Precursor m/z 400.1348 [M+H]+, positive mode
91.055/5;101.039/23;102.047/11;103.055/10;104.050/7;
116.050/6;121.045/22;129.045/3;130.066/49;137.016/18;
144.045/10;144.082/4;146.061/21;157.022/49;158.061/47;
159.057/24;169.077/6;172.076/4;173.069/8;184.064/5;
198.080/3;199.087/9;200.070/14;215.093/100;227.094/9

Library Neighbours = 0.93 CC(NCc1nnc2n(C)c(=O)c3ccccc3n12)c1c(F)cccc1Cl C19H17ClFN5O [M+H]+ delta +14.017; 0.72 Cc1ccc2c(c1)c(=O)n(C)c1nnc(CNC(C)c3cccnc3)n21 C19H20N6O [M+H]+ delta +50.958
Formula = C20H19ClFN5O
Fragments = 215.093 C11H11N4O+; 157.022 C8H7ClF+; 130.066 C9H8N+
Diagnostic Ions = 91.055 = benzyl/tropylium
Rdbe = 13
Smiles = Cc1ccc2c(c1)c(=O)n(C)c1nnc(CNC(C)c3ccc(F)cc3Cl)n21
Instrument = Bruker timsTOF Pro 2
Collision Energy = 60 eV
Ccs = 187.2
